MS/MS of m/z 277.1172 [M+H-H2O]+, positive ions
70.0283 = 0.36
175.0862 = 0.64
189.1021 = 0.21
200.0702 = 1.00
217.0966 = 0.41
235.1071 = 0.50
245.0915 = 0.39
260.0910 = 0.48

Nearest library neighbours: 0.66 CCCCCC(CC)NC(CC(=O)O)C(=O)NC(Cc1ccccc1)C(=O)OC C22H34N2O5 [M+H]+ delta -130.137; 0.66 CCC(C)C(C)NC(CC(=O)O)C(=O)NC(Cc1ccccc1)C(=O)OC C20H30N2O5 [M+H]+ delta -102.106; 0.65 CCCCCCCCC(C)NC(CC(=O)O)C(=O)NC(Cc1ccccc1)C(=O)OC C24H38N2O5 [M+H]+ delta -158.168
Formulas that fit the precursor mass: C9H18F4N2O4 (+0.7 ppm), C17H23ClS (-1.4 ppm), C13H21F2O3P (+2.9 ppm), C14H18N2O5 (-3.7 ppm), C18H18N2S (+4.8 ppm); 13 CHNOPSFCl formulas within 5 ppm
What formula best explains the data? C14H18N2O5
Calculated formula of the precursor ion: C14H17N2O4+
SMILES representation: COC(=O)C(Cc1ccccc1)NC(=O)C(N)CC(=O)O
So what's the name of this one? aspartame
Which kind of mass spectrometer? Orbitrap ID-X
Energy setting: 15% (normalized)
